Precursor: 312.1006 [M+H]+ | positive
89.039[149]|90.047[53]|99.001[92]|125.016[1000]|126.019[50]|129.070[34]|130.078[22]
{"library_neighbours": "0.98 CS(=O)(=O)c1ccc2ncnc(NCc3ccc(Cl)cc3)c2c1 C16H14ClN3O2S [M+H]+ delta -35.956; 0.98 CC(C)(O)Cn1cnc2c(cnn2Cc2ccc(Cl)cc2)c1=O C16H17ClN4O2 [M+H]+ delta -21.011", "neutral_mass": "311.0924", "formula": "C15H18ClNO4", "smiles": "COC1CC(C(=O)N(CC(=O)O)Cc2ccc(Cl)cc2)C1", "instrument": "Bruker timsTOF Pro 2", "collision_energy": "60 eV"}
